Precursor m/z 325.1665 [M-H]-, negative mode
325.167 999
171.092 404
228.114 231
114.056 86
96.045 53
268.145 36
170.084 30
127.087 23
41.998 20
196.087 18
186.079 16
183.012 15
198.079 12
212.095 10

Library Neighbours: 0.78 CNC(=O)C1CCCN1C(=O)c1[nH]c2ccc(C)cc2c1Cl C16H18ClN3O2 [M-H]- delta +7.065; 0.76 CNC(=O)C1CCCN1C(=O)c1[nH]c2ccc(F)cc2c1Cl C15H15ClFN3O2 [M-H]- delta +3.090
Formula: C18H22N4O2
Groups: amide, lactam, benzene ring, piperazine, imidazole
Smiles: Cc1cccc(-c2nc(C(=O)N3CC(=O)N(C)C(C)C3)c(C)[nH]2)c1
Instrument: Orbitrap ID-X
Collision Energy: stepped or merged NCE 20/45/60
